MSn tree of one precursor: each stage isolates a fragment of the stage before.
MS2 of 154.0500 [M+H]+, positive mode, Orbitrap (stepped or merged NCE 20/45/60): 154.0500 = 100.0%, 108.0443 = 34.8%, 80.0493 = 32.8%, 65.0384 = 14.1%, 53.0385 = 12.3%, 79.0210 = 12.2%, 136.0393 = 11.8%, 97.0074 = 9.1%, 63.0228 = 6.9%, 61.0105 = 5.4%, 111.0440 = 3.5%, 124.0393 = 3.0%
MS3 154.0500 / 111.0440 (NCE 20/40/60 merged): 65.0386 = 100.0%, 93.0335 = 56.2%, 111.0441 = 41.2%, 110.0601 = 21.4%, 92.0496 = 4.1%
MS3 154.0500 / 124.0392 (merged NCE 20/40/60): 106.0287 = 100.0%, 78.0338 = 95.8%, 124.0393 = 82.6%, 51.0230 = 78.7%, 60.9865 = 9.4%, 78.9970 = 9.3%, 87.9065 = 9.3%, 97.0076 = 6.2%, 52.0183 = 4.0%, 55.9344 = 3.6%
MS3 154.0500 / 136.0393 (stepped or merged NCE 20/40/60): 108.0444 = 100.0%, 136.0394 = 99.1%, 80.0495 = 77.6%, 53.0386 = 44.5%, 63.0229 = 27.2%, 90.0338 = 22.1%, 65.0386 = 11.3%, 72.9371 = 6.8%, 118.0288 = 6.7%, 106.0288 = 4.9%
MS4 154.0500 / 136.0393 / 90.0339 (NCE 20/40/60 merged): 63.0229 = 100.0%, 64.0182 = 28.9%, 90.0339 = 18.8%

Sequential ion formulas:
C7H8NO3+, minus CHNO gives C6H7O2+
C7H8NO3+, minus CH2O gives C6H6NO2+
C7H8NO3+, minus H2O gives C7H6NO2+, minus CH2O2 gives C6H4N+
formula	C7H7NO3
smiles	Nc1cc(C(=O)O)ccc1O
name	3-Amino-4-hydroxybenzoic acid
reported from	Streptomyces griseus
